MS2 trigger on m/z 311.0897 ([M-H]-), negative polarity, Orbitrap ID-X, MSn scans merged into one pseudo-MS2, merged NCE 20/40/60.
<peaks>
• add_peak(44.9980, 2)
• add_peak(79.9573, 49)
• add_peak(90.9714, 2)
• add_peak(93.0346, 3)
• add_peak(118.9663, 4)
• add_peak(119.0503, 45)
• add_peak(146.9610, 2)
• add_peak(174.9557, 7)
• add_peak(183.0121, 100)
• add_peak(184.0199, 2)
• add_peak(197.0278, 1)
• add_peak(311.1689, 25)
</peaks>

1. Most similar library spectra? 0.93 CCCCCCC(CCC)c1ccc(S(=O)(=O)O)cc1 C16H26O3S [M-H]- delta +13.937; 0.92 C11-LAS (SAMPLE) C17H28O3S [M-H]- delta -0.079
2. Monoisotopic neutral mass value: 312.0971
3. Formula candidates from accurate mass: C12H14F2N6S (+0.3 ppm), C14H12N6O3 (-0.4 ppm), C12H25O3PS2 (-4.2 ppm); 31 CHNOPSFCl formulas within 5 ppm
4. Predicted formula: C14H12N6O3
5. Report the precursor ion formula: C14H11N6O3-
6. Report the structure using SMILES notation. Nc1nccnc1C(=O)Nc1cccc(N2C(=O)CNC2=O)c1
